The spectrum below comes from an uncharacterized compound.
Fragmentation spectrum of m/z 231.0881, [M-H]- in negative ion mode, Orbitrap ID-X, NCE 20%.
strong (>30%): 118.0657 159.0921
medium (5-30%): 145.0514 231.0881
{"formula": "C11H12N4O2", "smiles": "CC(C)(C(=O)O)n1cc(-c2ccccn2)nn1"}
